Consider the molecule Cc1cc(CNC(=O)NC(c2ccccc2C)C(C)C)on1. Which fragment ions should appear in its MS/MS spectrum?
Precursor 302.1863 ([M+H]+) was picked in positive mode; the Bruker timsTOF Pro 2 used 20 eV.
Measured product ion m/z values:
tall (> 30 %): m/z 105.0706, 147.1177
medium (5–30 %): m/z 156.0775, 302.1871
short (≤ 5 %): m/z 72.0459, 72.0822, 119.0865, 210.1244
